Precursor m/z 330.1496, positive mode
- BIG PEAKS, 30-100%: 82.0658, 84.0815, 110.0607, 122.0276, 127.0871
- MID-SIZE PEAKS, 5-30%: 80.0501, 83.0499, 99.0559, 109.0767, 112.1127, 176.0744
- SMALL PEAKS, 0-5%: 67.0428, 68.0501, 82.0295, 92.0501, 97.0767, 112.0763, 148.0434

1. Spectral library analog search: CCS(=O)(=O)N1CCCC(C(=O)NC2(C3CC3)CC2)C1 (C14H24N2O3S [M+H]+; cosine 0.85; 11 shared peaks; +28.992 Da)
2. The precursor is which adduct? [M+H]+
3. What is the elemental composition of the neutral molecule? C14H23N3O4S
4. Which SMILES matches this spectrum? O=S(=O)(CC)N1CCC(c2nc(C3CCOCC3)no2)CC1
5. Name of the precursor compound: 1-(ethanesulfonyl)-4-[3-(oxan-4-yl)-1,2,4-oxadiazol-5-yl]piperidine
6. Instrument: Bruker timsTOF Pro 2
7. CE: 40 eV
